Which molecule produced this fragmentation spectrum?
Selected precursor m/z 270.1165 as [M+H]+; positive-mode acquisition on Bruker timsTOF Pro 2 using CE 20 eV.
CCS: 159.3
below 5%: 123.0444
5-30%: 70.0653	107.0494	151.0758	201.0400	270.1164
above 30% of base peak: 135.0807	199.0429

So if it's [M+H]+, the molecule itself is 270.1165 - 1.0073 = 269.1092 Da.
Only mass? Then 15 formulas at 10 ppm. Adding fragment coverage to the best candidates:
C11H13F2N5O +1.5 ppm, 87%
C13H19NO3S +2.4 ppm, 97%
C11H21F2NS2 +3.3 ppm, 55%
Going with C13H19NO3S here - most fragments fit it, +2.4 ppm off, RDBE 5.
The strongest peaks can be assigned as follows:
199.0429 C9H11O3S+, loss of pyrrolidine (C4H9N)
135.0807 C9H11O+, loss of C4H9NO2S
107.0494 C7H7O+, loss of C6H13NO2S
70.0653 C4H8N+, loss of C9H12O3S; pyrrolinium (proline/pyrrolidine immonium)
Match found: C13H19NO3S / CCOc1cc(C)ccc1S(=O)(=O)N1CCCC1
